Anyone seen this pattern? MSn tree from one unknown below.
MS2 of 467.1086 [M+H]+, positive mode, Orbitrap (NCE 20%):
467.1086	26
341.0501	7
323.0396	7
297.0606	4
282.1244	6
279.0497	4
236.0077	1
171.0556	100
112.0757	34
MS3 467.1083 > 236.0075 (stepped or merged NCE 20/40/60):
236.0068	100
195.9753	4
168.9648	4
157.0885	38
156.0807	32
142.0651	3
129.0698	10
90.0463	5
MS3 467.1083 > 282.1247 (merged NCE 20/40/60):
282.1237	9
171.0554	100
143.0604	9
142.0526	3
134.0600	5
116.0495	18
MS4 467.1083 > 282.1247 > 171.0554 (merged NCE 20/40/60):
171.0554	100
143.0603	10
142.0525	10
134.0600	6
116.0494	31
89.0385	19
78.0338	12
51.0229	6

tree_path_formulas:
C23H24BrN4O2+ -(C12H13N3O2)-> C11H11BrN+
C23H24BrN4O2+ -(C7H8BrN)-> C16H16N3O2+ -(C6H9NO)-> C10H7N2O+
FORMULA	C23H23BrN4O2
CLASS	N-acylpiperidines
NAME	N-(4-BROMO-2-METHYLPHENYL)-1-[1-(PYRIDIN-3-YL)-1H-PYRROLE-2-CARBONYL]PIPERIDINE-4-CARBOXAMIDE
SMILES	Cc1cc(Br)ccc1NC(=O)C1CCN(C(=O)c2cccn2-c2cccnc2)CC1
